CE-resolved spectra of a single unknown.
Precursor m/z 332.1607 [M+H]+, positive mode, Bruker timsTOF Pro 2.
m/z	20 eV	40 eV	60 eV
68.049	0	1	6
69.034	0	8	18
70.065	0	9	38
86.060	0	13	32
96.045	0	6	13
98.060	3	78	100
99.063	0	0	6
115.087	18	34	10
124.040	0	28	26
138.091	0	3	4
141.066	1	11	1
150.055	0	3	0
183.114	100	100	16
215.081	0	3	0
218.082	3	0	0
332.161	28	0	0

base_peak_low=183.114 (C9H15N2O2+); base_peak_high=98.060 (C5H8NO+)
Major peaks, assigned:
183.114 C9H15N2O2+; 141.066 C6H9N2O2+; 124.040 C6H6NO2+; 115.087 C5H11N2O+; 98.060 C5H8NO+; 96.045 C5H6NO+; 86.060 C4H8NO+; 70.065 C4H8N+
Formula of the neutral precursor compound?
C17H21N3O4
Which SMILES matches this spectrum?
COc1cc(C#N)ccc1OCCCC(=O)N1CCC(C(N)=O)C1
Library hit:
1-[4-(4-cyano-2-methoxyphenoxy)butanoyl]pyrrolidine-3-carboxamide
